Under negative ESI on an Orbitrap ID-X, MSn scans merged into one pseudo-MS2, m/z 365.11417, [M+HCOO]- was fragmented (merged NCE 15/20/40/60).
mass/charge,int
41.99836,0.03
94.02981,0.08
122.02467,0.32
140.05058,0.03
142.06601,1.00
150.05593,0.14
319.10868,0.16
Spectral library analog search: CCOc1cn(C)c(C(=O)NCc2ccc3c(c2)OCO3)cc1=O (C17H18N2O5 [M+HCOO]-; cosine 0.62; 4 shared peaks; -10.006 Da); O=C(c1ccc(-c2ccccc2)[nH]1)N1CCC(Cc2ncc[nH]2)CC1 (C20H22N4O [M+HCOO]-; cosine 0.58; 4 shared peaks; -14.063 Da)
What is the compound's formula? C19H16N2O3
What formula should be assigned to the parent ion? C20H17N2O5-
Exercise: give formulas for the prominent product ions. 319.10868 C19H15N2O3-, 150.05593 C8H8NO2-, 142.06601 C10H8N-, 140.05058 C10H6N-, 122.02467 C6H4NO2-, 94.02981 C5H4NO-
Substructure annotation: urea, benzene ring
SMILES: O=C(Nc1ccc2c(c1)OCCO2)Nc1cccc2ccccc12
Annotated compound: N-(2,3-dihydro-1,4-benzodioxin-6-yl)-N'-(1-naphthyl)urea
